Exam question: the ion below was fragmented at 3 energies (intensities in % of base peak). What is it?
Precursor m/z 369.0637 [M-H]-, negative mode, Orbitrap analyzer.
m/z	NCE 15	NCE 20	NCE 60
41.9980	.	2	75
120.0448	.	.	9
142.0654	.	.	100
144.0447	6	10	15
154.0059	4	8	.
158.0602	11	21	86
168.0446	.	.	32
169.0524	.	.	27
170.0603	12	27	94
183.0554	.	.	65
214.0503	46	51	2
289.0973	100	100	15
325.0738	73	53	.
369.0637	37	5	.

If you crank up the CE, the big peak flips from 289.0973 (C18H13N2O2-) to 142.0654 (C10H8N-).
Formula	C19H15ClN2O4
Smiles	O=C(NC(Cc1cc(=O)[nH]c2ccccc12)C(=O)O)c1ccccc1Cl
